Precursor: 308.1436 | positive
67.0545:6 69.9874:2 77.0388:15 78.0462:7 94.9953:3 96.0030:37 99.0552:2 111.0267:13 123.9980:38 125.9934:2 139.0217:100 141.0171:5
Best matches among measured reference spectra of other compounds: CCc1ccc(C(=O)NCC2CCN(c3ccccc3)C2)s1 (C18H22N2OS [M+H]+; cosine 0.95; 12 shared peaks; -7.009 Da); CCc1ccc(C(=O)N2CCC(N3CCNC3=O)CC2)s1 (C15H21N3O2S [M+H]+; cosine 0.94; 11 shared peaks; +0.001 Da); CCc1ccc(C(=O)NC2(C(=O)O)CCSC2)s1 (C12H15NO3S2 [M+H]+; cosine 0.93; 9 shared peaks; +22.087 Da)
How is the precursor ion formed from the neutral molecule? [M+H]+
Suggest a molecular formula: C15H21N3O2S
So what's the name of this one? 1-[1-(5-ethylthiophene-2-carbonyl)piperidin-3-yl]imidazolidin-2-one
Annotated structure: CCc1ccc(C(=O)N2CCCC(N3CCNC3=O)C2)s1
Instrument: Bruker timsTOF Pro 2
Energy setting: 60 eV
Collision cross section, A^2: 169.5
